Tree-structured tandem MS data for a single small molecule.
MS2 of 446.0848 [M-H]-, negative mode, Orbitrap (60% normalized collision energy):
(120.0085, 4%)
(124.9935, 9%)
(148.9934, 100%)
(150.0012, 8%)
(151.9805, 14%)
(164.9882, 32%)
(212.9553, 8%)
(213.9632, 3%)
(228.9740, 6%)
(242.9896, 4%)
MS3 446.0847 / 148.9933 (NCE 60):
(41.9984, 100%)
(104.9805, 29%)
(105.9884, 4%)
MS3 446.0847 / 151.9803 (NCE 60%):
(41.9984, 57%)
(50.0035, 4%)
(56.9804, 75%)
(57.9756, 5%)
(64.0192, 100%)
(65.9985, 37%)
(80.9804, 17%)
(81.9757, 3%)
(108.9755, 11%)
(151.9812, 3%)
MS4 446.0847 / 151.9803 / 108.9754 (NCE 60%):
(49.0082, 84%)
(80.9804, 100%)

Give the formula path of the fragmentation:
C20H20N3O5S2-, minus C13H17N2O4S gives C7H3NOS-
- What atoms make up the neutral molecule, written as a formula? C20H21N3O5S2
- Title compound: N-(3-methoxyphenyl)-1-[(2-oxo-2,3-dihydro-1,3-benzothiazol-6-yl)sulfonyl]piperidine-4-carboxamide
- Inferred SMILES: COc1cccc(NC(=O)C2CCN(S(=O)(=O)c3ccc4[nH]c(=O)sc4c3)CC2)c1
